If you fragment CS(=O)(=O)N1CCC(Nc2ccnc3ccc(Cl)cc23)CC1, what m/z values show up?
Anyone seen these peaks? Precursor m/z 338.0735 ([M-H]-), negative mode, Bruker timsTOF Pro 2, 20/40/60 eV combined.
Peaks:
# Big peaks (above 30% of base peak)
260.097 [C14H15ClN3-] 338.074 [C15H17ClN3O2S-]
# Mid-size peaks (5-30%)
203.038 [C11H8ClN2-] 177.022 [C9H6ClN2-] 188.014
# Small peaks (below 5%)
78.986 [CH3O2S-]
